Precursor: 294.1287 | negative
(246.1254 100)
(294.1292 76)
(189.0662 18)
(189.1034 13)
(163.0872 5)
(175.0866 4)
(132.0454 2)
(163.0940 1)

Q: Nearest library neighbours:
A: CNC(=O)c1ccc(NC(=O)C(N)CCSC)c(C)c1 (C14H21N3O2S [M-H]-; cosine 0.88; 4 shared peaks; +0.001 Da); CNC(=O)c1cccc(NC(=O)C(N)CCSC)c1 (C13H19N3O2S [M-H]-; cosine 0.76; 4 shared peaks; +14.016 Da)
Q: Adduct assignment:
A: [M-H]-
Q: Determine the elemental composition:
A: C14H21N3O2S
Q: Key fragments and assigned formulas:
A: 246.1254 C13H16N3O2-, 189.1034 C11H13N2O-, 189.0662 C10H9N2O2-
Q: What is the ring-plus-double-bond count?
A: 6
Q: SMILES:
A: CNC(=O)c1ccc(C)c(NC(=O)C(N)CCSC)c1
Q: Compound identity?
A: 3-[(2R)-2-amino-4-(methylsulfanyl)butanamido]-N,4-dimethylbenzamide
Q: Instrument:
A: Bruker timsTOF Pro 2
Q: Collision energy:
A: 20 eV
Q: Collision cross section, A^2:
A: 175.6
